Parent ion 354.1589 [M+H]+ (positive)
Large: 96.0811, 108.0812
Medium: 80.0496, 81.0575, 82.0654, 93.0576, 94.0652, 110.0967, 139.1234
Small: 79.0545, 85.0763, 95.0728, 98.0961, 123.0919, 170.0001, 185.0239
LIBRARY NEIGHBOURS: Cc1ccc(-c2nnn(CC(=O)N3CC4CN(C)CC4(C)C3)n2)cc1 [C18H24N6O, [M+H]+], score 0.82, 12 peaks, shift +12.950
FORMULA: C17H24ClN3O3
SMILES: COc1cc(OC)c(NC(=O)CN2CC3CCN(C)C3C2)cc1Cl
NAME: rac-2-[(3aR,6aR)-1-methyl-octahydropyrrolo[3,4-b]pyrrol-5-yl]-N-(5-chloro-2,4-dimethoxyphenyl)acetamide
INSTRUMENT: Bruker timsTOF Pro 2
COLLISION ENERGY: 60 eV
CCS: 188.9
